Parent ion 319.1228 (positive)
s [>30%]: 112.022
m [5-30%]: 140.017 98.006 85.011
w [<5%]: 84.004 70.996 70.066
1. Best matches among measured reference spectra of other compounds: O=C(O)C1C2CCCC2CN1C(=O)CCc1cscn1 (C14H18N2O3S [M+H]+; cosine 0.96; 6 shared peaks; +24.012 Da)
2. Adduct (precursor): [M+H]+
3. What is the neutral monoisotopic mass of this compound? 318.1150
4. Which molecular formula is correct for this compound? C15H18N4O2S
5. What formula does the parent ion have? C15H19N4O2S+
6. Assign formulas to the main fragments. 140.017 C6H6NOS+; 112.022 C5H6NS+; 98.006 C4H4NS+
7. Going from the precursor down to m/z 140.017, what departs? C9H13N3O
8. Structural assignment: O=C(CCc1cscn1)N1CCCC1c1noc(C2CC2)n1
9. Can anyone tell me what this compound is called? 1-[2-(5-cyclopropyl-1,2,4-oxadiazol-3-yl)pyrrolidin-1-yl]-3-(1,3-thiazol-4-yl)propan-1-one
10. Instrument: Bruker timsTOF Pro 2
11. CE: 60 eV
12. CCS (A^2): 175.9
